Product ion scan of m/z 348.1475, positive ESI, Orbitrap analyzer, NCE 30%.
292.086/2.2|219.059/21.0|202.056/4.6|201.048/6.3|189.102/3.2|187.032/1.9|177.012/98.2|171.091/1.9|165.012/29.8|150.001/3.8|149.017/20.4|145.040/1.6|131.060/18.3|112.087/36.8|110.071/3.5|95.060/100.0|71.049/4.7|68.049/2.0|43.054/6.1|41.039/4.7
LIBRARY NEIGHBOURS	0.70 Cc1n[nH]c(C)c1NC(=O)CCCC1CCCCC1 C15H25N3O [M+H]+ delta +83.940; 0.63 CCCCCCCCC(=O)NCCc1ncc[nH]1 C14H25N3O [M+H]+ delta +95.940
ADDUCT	[M+H]+
FORMULA	C16H21N5O2S
SMILES	CCCCNc1cc(C#N)ccc1S(=O)(=O)NCCc1cn[nH]c1
